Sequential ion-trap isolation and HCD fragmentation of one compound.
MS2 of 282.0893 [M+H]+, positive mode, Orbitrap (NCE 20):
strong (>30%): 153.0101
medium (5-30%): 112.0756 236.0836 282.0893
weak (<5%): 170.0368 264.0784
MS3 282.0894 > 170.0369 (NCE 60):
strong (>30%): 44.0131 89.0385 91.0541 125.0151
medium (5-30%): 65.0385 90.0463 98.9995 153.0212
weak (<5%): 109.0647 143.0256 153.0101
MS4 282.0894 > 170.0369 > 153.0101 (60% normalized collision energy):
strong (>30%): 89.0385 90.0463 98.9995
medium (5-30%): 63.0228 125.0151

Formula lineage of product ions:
C14H17ClNO3+ -(C6H8O2)-> C8H9ClNO+ -(H3N)-> C8H6ClO+
Candidate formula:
C14H16ClNO3
Annotated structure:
Cc1ccc(C(=O)NC2CCC(C(=O)O)C2)cc1Cl
